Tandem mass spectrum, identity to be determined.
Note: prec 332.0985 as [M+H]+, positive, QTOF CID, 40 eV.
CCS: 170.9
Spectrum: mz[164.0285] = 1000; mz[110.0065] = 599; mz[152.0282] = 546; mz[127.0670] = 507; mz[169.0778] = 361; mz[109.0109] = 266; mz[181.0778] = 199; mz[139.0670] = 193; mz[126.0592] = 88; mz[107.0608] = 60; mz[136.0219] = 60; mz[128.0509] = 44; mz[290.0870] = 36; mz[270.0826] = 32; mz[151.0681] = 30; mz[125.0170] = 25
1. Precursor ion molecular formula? C15H15FN5OS+
2. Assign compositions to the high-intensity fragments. 181.0778 C9H10FN2O+; 169.0778 C8H10FN2O+; 152.0282 C6H6N3S+; 139.0670 C7H8FN2+; 127.0670 C6H8FN2+
3. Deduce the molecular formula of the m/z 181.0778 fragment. C9H10FN2O+
4. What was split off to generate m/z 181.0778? C6H5N3S
5. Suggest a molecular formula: C15H14FN5OS
6. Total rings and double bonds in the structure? 11
7. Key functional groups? amide, aniline nitrogen, benzene ring, thiophene, aryl fluoride
8. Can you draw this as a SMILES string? CC(=O)Nc1ccc(F)c(NCc2nc(-c3cccs3)n[nH]2)c1
